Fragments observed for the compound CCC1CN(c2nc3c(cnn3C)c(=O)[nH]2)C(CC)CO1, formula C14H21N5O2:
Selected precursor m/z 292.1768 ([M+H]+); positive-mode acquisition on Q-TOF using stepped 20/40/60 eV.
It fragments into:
292.1770;100 C14H22N5O2+
124.0510;20
220.1194;17 C10H14N5O+
149.0461;11 C6H5N4O+
178.0729;6 C7H8N5O+
135.0669;6
166.0723;5 C6H8N5O+
190.0726;3 C8H8N5O+
CCS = 173.4
